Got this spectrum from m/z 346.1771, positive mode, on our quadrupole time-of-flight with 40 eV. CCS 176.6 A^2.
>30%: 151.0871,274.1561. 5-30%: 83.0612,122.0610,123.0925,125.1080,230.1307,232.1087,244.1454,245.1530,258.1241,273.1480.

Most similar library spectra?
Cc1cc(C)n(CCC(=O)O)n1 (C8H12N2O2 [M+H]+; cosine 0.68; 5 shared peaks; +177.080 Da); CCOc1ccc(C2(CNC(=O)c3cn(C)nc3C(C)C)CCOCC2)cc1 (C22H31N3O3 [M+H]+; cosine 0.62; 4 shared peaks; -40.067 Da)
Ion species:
[M+H]+
Suggest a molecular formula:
C18H23N3O4
The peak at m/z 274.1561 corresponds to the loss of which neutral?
C3H4O2
Predicted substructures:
carboxylic acid; amide; benzene ring; pyrazole
Annotated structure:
Cc1ccc(NC(=O)c2cc(C(C)C)nn2C)cc1OC(C)C(=O)O
